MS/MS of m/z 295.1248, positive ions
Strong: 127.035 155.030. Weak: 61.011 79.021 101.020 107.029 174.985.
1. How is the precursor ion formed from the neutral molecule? [M+H]+
2. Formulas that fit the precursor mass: C12H20ClF5 (+0.5 ppm), C10H17ClF2N6 (+1.3 ppm), C15H16F2N2O2 (-1.6 ppm), C7H18ClF3N6O (-2.5 ppm), C17H20ClFO (-3.9 ppm); 19 CHNOPSFCl formulas within 5 ppm
3. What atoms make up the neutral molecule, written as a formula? C15H16F2N2O2
4. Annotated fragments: 155.030 C8H5F2O+, 127.035 C7H5F2+
5. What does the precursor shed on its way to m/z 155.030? C7H12N2O
6. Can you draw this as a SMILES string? Cc1cc(F)c(C(=O)N2CCN3C(=O)CCC3C2)cc1F
7. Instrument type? Orbitrap ID-X
8. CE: NCE 60%
